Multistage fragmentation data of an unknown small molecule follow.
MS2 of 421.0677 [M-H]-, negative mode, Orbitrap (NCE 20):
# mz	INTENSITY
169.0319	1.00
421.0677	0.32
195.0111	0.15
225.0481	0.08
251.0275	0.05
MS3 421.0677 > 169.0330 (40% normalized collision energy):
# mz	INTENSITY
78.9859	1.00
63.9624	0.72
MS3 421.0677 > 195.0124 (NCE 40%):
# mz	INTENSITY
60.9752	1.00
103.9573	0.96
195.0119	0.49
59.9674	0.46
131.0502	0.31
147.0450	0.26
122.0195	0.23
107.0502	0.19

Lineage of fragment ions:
C22H17N2O3S2- -(C14H8N2OS)-> C8H9O2S-
C22H17N2O3S2- -(C13H10N2S)-> C9H7O3S-
formula: C22H18N2O3S2
smiles: Cc1ccc(S(=O)(=O)CC(=O)Nc2nc(-c3ccc4ccccc4c3)cs2)cc1
